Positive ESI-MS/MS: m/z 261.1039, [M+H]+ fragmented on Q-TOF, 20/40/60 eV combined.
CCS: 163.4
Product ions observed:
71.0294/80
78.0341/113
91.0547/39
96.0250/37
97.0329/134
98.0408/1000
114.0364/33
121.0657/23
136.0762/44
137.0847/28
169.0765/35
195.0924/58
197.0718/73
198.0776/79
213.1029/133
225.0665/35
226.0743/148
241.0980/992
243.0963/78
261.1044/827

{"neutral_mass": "260.0961", "formula": "C14H13FN2O2", "fragments": "241.0980 C14H13N2O2+; 226.0743 C13H10N2O2+; 198.0776 C12H10N2O+; 136.0762 C8H10NO+; 98.0408 C5H5FN+; 97.0329 C5H4FN+; 91.0547 C7H7+; 78.0341 C5H4N+", "name": "3-fluoro-N-(3-hydroxy-2,4-dimethylphenyl)pyridine-4-carboxamide", "smiles": "Cc1ccc(NC(=O)c2ccncc2F)c(C)c1O"}
